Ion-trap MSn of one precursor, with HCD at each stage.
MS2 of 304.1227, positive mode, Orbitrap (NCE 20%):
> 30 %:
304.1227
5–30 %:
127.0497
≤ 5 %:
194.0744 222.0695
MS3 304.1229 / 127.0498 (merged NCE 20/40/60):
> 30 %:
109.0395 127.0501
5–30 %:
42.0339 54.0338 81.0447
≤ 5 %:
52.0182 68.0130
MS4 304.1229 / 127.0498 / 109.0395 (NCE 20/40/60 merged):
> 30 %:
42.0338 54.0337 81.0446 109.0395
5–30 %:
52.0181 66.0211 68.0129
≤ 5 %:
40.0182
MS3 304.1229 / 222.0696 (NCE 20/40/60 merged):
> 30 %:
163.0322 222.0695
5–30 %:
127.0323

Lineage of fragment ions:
C14H18N5OS+, minus C4H6N2 gives C10H12N3OS+
adduct	[M+H]+
formula	C14H17N5OS
smiles	Cn1cnc(C(=O)N2CC3CN(c4nccs4)CC3C2)c1
